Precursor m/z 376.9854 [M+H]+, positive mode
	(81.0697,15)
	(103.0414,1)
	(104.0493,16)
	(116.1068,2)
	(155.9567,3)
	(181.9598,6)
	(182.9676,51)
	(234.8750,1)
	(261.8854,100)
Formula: C13H18Br2N2O
Precursor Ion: C13H19Br2N2O+
Class: Benzenoids > Benzene and substituted derivatives > Phenylmethylamines
Groups: alcohol, secondary amine, aniline nitrogen, benzene ring, aryl bromide
Smiles: Nc1c(Br)cc(Br)cc1CNC1CCC(O)CC1
Instrument: Orbitrap ID-X
Collision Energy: NCE 60
